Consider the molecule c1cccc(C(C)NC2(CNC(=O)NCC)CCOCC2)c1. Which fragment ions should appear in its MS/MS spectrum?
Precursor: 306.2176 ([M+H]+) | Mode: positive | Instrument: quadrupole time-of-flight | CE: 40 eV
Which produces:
DOMINANT: 97.0656, 105.0705, 114.0919
INTERMEDIATE: 77.0395, 79.0551, 84.0816, 96.0814, 103.0550
MINOR: 67.0551, 69.0708, 131.1187, 155.1185, 185.1293
CCS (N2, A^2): 175.3
